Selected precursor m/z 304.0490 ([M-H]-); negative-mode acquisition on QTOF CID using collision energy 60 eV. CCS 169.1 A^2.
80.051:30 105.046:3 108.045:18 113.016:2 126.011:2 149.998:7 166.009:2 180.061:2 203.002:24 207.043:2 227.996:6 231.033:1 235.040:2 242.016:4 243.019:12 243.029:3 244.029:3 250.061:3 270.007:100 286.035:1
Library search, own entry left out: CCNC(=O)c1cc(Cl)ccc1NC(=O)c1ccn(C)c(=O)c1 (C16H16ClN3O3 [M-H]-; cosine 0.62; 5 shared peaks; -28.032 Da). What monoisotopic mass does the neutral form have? 305.0567. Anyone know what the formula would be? C14H12ClN3O3. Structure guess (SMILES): Cn1ccc(C(=O)Nc2cc(Cl)ccc2C(N)=O)cc1=O.
